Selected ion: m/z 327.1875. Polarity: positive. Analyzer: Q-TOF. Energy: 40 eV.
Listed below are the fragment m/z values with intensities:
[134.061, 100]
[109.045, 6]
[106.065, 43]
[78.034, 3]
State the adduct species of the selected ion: [M+H]+. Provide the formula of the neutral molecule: C20H23FN2O. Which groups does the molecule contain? amide, benzene ring, pyridine, aryl fluoride. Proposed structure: O=C(CCc1ccccn1)NCC1(c2ccc(F)cc2)CCCC1.
